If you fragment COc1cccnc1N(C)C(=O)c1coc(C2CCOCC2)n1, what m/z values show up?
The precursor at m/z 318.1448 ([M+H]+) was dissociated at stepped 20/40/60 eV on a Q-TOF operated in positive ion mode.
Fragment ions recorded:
MZ:94.0652 height:15 assignment:C6H8N+ / MZ:122.0604 height:9 assignment:C7H8NO+ / MZ:150.0550 height:13 assignment:C8H8NO2+ / MZ:152.0708 height:11 assignment:C8H10NO2+ / MZ:180.0662 height:45 assignment:C9H10NO3+
MZ:193.0978 height:39 assignment:C10H13N2O2+ / MZ:206.0926 height:8 assignment:C10H12N3O2+ / MZ:318.1453 height:100 assignment:C16H20N3O4+
